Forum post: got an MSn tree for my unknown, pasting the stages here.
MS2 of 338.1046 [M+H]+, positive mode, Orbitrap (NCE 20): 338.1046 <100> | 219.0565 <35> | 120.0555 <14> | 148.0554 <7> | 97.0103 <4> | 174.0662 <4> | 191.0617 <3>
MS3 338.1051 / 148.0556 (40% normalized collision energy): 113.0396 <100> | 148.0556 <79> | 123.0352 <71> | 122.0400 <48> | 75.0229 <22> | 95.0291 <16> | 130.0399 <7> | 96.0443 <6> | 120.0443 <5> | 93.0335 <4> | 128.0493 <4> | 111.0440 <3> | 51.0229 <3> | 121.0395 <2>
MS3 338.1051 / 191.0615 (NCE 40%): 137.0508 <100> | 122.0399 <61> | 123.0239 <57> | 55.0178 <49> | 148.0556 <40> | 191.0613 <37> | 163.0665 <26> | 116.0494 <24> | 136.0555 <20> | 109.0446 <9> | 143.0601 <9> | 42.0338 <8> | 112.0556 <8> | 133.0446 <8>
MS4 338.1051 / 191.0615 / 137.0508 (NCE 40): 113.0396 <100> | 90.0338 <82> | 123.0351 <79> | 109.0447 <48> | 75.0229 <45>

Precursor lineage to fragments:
C17H13FN5O2+, minus C7H5N3O gives C10H8FN2O+, minus C3H2O gives C7H6FN2+
FORMULA	C17H12FN5O2
SMILES	Fc1ccccc1-c1nnc(CCc2nc(-c3ccccn3)no2)o1
